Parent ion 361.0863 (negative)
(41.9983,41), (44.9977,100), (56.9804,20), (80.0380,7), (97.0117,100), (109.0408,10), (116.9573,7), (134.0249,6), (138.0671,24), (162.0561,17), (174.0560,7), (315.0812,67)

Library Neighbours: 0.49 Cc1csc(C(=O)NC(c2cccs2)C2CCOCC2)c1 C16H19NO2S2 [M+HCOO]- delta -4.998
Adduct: [M+HCOO]-
Candidate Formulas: C16H16N2O3S (-0.2 ppm), C11H19F2O6P (-2.0 ppm), C10H17N6O2PS (+3.1 ppm); 33 CHNOPSFCl formulas within 5 ppm
Formula: C16H16N2O3S
Precursor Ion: C17H17N2O5S-
Fragments: 315.0812 C16H15N2O3S-, 174.0560 C10H8NO2-, 162.0561 C9H8NO2-, 97.0117 C5H5S-, 41.9983 CNO-
Smiles: c1(C)csc(C(=O)NCc2ccc(-c3c(C)noc3C)o2)c1
Instrument: Orbitrap ID-X, MSn scans merged into one pseudo-MS2
Collision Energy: stepped or merged NCE 15/20/40/60
